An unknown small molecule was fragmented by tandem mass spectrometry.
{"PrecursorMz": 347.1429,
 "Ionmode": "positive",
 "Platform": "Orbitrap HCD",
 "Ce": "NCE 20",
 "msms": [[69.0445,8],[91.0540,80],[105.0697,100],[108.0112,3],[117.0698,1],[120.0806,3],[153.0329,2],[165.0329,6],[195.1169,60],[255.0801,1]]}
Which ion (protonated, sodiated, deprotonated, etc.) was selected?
[M+H]+
Ion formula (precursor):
C18H23N2O3S+
Give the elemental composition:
C18H22N2O3S
Unsaturation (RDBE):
9
Enter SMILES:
Cc1ccc(CNC(=O)CN(Cc2ccccc2)S(C)(=O)=O)cc1
